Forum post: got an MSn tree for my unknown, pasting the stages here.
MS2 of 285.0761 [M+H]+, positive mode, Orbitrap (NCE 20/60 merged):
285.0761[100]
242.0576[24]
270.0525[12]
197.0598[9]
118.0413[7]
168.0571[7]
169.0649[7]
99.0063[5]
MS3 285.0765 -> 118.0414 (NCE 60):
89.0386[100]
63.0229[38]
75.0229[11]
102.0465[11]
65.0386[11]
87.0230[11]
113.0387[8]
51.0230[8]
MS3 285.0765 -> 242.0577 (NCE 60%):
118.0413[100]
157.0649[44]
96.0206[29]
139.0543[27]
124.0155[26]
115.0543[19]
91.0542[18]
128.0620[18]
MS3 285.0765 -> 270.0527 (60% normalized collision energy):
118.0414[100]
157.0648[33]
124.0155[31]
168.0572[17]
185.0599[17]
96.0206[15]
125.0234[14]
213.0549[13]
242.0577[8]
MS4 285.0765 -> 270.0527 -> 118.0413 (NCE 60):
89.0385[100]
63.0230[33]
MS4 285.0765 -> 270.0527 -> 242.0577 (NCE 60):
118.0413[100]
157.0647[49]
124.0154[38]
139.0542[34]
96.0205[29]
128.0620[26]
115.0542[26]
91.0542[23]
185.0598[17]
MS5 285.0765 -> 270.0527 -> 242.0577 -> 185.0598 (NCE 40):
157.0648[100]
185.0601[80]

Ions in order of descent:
C16H13O5+ -(C8H7O4)-> C8H6O+
C16H13O5+ -(C2H3O)-> C14H10O4+
C16H13O5+ -(CH3)-> C15H10O5+ -(C7H4O4)-> C8H6O+
C16H13O5+ -(CH3)-> C15H10O5+ -(CO)-> C14H10O4+
Give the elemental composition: C16H12O5. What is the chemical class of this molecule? Isoflav-2-enes. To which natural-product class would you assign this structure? Shikimates and Phenylpropanoids > Isoflavonoids > Isoflavones. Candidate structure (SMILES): COc1cc2c(=O)c(-c3ccc(O)cc3)coc2cc1O. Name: Glycitein. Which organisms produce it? Pueraria montana, Glycine max, Trifolium pratense.
